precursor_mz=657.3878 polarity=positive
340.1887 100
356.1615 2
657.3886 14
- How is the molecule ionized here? [2M+Na]+
- Predicted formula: C19H27NO3
- Which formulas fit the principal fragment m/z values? 340.1887 C19H27NNaO3+
- Instrument: Bruker timsTOF Pro 2
- Energy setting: 20 eV
- Collision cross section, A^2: 273.1
